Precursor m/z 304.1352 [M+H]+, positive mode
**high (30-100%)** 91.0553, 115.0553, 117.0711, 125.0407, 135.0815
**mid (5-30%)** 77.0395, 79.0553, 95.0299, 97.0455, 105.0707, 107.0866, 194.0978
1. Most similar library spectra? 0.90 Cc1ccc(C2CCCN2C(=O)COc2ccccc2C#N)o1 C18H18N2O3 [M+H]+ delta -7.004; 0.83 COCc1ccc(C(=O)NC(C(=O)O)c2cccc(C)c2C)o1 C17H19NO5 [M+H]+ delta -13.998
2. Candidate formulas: C11H24Cl2FN3O (-0.4 ppm), C17H18FNO3 (+2.8 ppm), C15H20F3NS (+3.5 ppm), C15H15F2N5 (-5.4 ppm), C12H21N3O4S (+8.7 ppm); 34 CHNOPSFCl formulas within 10 ppm
3. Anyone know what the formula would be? C17H18FNO3
4. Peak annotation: 194.0978 C11H13FNO+; 125.0407 C7H6FO+; 97.0455 C6H6F+; 95.0299 C6H4F+
5. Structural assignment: Cc1ccc(C2CCCN2C(=O)COc2ccccc2F)o1
6. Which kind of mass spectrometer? Bruker timsTOF Pro 2
7. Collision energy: 40 eV
